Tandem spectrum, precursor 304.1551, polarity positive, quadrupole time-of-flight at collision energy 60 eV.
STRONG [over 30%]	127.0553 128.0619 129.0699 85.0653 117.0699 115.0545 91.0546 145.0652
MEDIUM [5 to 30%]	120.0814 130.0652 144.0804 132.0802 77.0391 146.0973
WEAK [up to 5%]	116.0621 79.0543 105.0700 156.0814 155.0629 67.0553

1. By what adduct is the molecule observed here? [M+H]+
2. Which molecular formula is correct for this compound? C17H21NO4
3. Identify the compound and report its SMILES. O=C(O)C1CN(C(=O)C2CCCCO2)CC1c1ccccc1
